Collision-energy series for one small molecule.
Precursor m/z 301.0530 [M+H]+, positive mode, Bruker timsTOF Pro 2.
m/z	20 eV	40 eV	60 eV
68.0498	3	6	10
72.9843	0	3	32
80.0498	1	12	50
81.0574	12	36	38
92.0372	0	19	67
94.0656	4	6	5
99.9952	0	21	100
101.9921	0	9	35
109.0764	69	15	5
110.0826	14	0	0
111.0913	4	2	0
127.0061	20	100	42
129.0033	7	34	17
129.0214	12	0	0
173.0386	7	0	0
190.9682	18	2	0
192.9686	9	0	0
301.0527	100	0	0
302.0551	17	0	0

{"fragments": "190.9682 C5H4ClN2O2S+, 129.0214 C5H6ClN2+, 127.0061 C5H4ClN2+, 109.0764 C6H9N2+, 92.0372 C5H4N2+, 81.0574 C5H7N+, 80.0498 C5H6N+, 68.0498 C4H6N+", "formula": "C11H13ClN4O2S", "name": "2-amino-5-chloro-N-[2-(1H-pyrrol-1-yl)ethyl]pyridine-3-sulfonamide", "smiles": "Nc1ncc(Cl)cc1S(=O)(=O)NCCn1cccc1"}
